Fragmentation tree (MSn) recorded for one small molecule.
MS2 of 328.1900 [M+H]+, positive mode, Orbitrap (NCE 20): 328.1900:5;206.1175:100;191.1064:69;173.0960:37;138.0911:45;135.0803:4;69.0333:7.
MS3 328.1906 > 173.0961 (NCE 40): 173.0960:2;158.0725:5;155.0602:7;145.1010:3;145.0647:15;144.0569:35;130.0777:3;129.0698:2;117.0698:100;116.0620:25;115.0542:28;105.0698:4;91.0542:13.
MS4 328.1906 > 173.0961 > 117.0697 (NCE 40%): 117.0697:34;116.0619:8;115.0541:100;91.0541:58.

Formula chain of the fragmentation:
C20H26NO3+ -(C8H13NO2)-> C12H13O+ -(C3H4O)-> C9H9+
{"formula": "C20H25NO3", "smiles": "CCc1ccc(OCCCC(=O)Nc2cc(C)ccc2OC)cc1"}
